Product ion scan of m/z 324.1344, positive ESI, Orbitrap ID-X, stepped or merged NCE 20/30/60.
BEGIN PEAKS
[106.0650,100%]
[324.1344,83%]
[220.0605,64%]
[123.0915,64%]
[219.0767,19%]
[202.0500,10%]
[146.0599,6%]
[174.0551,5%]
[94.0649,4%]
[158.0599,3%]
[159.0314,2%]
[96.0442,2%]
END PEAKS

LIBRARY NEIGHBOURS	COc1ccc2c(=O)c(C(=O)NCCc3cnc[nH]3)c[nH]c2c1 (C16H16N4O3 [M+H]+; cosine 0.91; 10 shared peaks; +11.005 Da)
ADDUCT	[M+H]+
NEUTRAL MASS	323.1270
CANDIDATE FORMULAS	C18H17N3O3 (+0.4 ppm), C15H21ClF3NO (+2.3 ppm), C13H18ClN7O (+3.1 ppm), C15H18FN3O4 (-3.1 ppm); 22 CHNOPSFCl formulas within 5 ppm
FORMULA	C18H17N3O3
GROUPS	amide; methoxy; benzene ring; pyridine
SMILES	C(Cc1ccccn1)NC(=O)c1c[nH]c2cc(OC)ccc2c1=O
